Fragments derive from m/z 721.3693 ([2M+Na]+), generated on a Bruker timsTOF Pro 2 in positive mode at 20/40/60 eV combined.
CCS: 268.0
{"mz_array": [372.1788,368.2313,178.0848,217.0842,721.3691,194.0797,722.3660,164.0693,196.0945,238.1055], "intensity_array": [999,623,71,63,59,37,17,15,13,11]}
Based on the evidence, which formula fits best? C19H27NO5
Structure, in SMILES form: Cc1cc(C)c(OCC(=O)N(CCC(=O)O)C2CCOCC2)c(C)c1
